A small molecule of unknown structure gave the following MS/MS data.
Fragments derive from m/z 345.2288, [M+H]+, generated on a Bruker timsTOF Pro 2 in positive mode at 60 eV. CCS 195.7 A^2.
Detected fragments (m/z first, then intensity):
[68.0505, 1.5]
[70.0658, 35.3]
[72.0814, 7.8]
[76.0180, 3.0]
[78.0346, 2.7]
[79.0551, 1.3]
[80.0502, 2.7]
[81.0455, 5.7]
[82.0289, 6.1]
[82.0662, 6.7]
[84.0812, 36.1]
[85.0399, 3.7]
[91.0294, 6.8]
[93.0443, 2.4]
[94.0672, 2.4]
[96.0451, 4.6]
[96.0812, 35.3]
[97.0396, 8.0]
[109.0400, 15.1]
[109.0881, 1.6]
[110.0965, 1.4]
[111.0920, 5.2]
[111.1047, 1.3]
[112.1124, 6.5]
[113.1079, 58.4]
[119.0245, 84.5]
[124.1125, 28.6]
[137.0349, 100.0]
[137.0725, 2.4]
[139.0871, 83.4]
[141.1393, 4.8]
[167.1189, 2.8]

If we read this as [M+H]+, the neutral should be 345.2288 - 1.0073 = 344.2215 Da.
Q: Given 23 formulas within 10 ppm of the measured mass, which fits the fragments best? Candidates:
C19H28N4O2 +0.9 ppm, 96%
C16H29FN4O3 -2.5 ppm, 63%
C17H33N2O3P -3.9 ppm, 63%
C12H25FN10O +5.3 ppm, 64%
The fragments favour C19H28N4O2 (+0.9 ppm; RDBE 8).
MS2 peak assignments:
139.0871 C7H11N2O+, loss of C12H18N2O
137.0349 C6H5N2O2+, loss of C13H24N2
124.1125 C8H14N+, loss of C11H15N3O2
119.0245 C6H3N2O+, loss of C13H26N2O
113.1079 C6H13N2+, loss of C13H16N2O2
109.0400 C5H5N2O+, loss of C14H24N2O
96.0812 C6H10N+, loss of C13H19N3O2
84.0812 C5H10N+, loss of C14H19N3O2
70.0658 C4H8N+, loss of C15H21N3O2; pyrrolinium (proline/pyrrolidine immonium)
For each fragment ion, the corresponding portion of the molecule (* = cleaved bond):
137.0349 *Oc1ccc(NC(*)=O)cn1
124.1125 *CCC(C*)N1CCCC1
119.0245 *C(=O)Nc1ccc(*)nc1
109.0400 *Nc1ccc(O*)nc1
Formula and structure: C19H28N4O2; O=C(Nc1ccc(OC2CCCC2)nc1)N1CCC(N2CCCC2)C1
